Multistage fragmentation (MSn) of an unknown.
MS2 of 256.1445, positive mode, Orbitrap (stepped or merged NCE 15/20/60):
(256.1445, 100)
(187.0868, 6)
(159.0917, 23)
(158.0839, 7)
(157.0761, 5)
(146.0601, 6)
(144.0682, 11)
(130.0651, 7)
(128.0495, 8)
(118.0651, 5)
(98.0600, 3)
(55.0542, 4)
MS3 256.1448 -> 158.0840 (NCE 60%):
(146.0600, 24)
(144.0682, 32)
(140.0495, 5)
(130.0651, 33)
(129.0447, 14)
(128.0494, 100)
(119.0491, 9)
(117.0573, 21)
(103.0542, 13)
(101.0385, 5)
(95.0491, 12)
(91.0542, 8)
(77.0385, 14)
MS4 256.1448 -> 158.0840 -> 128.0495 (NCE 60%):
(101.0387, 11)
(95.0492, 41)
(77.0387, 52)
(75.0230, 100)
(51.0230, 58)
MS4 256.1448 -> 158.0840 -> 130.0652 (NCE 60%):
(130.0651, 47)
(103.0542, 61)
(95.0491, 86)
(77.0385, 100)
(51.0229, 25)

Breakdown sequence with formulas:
C15H18N3O+ -(C5H8NO)-> C10H10N2+ -(CH4N)-> C9H6N+
C15H18N3O+ -(C5H8NO)-> C10H10N2+ -(CH2N)-> C9H8N+
{"adduct": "[M+H]+", "formula": "C15H17N3O", "smiles": "c1c(NC)nc2ccccc2c1C(=O)N1CCCC1"}
